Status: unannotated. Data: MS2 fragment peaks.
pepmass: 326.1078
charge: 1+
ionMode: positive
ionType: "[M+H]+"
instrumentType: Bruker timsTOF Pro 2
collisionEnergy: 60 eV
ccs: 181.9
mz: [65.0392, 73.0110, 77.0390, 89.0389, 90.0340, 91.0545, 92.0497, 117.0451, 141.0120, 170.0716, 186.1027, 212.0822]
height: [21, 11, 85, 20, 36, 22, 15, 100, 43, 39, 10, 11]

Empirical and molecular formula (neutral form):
C16H15N5OS
Candidate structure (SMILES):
Cc1cnc(NC(=O)c2nc(C3CC3)n(-c3ccccc3)n2)s1
